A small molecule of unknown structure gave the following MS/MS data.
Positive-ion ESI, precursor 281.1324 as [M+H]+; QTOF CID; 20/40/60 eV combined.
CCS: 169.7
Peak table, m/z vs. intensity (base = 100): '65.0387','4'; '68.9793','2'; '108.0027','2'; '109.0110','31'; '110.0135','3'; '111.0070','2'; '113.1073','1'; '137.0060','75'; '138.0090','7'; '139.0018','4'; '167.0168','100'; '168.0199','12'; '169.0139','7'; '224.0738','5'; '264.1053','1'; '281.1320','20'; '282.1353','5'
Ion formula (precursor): C14H21N2O2S+
Fragment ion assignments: 224.0738 C11H14NO2S+, 167.0168 C8H7O2S+, 137.0060 C7H5OS+, 109.0110 C6H5S+, 65.0387 C5H5+
Mass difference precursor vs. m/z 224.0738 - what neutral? C3H7N
Candidate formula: C14H20N2O2S
Anyone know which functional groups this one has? amide, secondary amine, piperazine, thiophene
In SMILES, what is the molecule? C1(C)CN(C(=O)c2cc3c(s2)CCOC3)CC(C)N1
